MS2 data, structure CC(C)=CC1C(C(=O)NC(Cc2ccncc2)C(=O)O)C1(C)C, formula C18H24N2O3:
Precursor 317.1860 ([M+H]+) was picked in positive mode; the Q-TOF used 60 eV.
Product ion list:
{77.0392, 0.05}
{80.0497, 0.03}
{93.0577, 0.11}
{94.0659, 0.04}
{104.0502, 1.00}
{106.0648, 0.11}
{122.0609, 0.08}
{132.0443, 0.02}
{150.0558, 0.38}
Collision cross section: 255.1
